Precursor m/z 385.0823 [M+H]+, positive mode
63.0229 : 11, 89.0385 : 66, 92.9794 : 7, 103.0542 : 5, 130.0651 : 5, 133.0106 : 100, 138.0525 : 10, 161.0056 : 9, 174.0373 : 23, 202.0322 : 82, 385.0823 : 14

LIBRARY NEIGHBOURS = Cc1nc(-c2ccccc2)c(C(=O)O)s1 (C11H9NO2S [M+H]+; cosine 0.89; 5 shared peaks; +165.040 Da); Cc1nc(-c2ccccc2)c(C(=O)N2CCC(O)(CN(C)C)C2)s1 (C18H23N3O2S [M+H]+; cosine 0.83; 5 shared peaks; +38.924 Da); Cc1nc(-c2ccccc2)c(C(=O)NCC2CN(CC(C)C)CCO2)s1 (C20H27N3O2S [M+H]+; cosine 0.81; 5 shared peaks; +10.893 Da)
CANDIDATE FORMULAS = C17H15F3N2O3S (-1.4 ppm), C11H20ClF3N2O5S (+4.3 ppm), C12H19ClF2N6S2 (-4.9 ppm); 103 CHNOPSFCl formulas within 5 ppm
FORMULA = C17H15F3N2O3S
SMILES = Cc1nc(-c2ccccc2)c(C(=O)N2CC(C(=O)O)C(C(F)(F)F)C2)s1
INSTRUMENT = Orbitrap ID-X, MSn scans merged into one pseudo-MS2
COLLISION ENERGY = NCE 20/40/45/60 merged
